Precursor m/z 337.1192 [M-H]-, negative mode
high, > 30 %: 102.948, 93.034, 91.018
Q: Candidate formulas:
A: C19H18N2O4 (-0.5 ppm), C14H21F3N2O2S (-3.3 ppm), C14H27ClN2OS2 (+3.4 ppm); 35 CHNOPSFCl formulas within 5 ppm
Q: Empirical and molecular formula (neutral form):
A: C19H18N2O4
Q: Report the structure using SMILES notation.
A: Cc1cc(NC(=O)c2ccc3c(c2)OCO3)ccc1N1CCCC1=O
Q: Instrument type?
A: Orbitrap ID-X
Q: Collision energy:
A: NCE 60%
